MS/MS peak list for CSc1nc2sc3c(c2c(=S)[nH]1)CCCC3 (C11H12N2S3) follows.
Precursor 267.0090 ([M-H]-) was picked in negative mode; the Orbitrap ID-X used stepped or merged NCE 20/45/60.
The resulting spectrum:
> 30 %: [57.9753 / 267.0083]
5–30 %: [162.0376 / 221.0207]
≤ 5 %: [192.9890 / 238.9769 / 250.9769]
